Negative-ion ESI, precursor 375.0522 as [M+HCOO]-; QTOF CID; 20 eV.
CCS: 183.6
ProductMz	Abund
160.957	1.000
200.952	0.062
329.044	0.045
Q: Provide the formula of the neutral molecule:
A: C14H16Cl2N2O3
Q: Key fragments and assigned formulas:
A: 329.044 C14H15Cl2N2O3-; 200.952 C8H3Cl2O2-; 160.957 C6H3Cl2O-
Q: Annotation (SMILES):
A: NC(=O)C1CCCN(C(=O)COc2ccc(Cl)cc2Cl)C1
